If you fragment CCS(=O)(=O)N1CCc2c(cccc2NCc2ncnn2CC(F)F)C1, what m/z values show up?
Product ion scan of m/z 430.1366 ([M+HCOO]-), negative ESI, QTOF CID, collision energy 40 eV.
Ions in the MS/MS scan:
63.9634 74, 85.0213 148, 93.0023 1000, 108.0130 137, 263.0843 41, 344.1185 107
Ion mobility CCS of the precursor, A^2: 192.3
